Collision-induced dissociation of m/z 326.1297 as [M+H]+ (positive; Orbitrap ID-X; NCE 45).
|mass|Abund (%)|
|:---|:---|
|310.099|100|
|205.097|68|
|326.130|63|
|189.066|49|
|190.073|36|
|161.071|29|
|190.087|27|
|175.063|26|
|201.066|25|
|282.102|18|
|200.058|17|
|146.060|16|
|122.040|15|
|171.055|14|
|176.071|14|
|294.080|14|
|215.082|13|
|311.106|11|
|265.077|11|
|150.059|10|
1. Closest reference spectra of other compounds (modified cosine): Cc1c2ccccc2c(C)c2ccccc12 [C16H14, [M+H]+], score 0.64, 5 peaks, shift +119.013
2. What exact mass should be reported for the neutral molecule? 325.1227
3. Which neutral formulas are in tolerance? C18H16FN3O2 (-0.7 ppm), C12H21ClF5NO (-2.3 ppm), C11H16FN9S (-2.8 ppm), C14H25Cl2NO3 (+3.9 ppm), C13H19N5O3S (+4.8 ppm); 24 CHNOPSFCl formulas within 5 ppm
4. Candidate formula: C18H16FN3O2
5. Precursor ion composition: C18H17FN3O2+
6. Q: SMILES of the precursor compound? COc1cc2c(cc1OC)-c1[nH]nc(Nc3cccc(F)c3)c1C2
